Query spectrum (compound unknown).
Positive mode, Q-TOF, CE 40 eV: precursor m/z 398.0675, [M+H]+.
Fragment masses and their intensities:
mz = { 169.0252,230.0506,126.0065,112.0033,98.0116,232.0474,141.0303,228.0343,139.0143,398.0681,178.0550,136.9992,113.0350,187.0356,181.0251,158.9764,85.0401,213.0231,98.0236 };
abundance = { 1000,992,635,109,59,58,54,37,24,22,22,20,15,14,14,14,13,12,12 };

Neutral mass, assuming [M+H]+: 398.0675 - 1.0073 = 397.0602 Da.
193 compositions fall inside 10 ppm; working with C17H17Cl2N3O4 (+1.5 ppm; RDBE 10).
Working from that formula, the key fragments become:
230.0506 C11H14Cl2N+, loss of C6H4N2O4
228.0343 C11H12Cl2N+, loss of C6H6N2O4
169.0252 C6H5N2O4+, loss of C11H13Cl2N
141.0303 C5H5N2O3+, loss of C12H13Cl2NO
112.0033 C4H2NO3+, loss of C13H16Cl2N2O
The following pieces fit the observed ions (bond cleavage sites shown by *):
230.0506 *N1CCC(c2c(Cl)cccc2Cl)CC1
228.0343 *N1CCC(c2c(Cl)cccc2Cl)CC1
169.0252 *C(=O)c1[nH]c(=O)[nH]c(=O)c1OC
141.0303 *c1[nH]c(=O)[nH]c(=O)c1OC
The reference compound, COc1c(C(=O)N2CCC(c3c(Cl)cccc3Cl)CC2)[nH]c(=O)[nH]c1=O, has the formula C17H17Cl2N3O4.
